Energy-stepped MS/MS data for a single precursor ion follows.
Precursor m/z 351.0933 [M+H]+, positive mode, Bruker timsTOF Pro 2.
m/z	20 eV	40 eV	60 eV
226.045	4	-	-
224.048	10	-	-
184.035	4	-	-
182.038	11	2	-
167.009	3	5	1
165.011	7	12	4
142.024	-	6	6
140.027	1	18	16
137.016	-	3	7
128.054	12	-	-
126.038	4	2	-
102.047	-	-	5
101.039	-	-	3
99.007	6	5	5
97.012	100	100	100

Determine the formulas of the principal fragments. 224.048 C11H11ClNO2+; 182.038 C9H9ClNO+; 140.027 C7H7ClN+; 128.054 C6H10NS+; 97.012 C5H5S+. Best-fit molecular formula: C17H19ClN2O2S. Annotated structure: CC(=O)NC(CC(=O)N(C)Cc1cccs1)c1ccc(Cl)cc1.
